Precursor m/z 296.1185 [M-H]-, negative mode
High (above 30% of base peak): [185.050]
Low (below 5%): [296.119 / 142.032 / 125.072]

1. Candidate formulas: C12H19N5O2S (-0.6 ppm), C7H14F3N9O (-5.3 ppm), C9H21Cl2N7 (+7.5 ppm); 26 CHNOPSFCl formulas within 10 ppm
2. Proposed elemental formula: C12H19N5O2S
3. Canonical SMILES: CC(Sc1nnnn1C1CCOCC1)C(=O)NC1CC1
4. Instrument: Bruker timsTOF Pro 2
5. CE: stepped 20/40/60 eV
6. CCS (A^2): 175.5
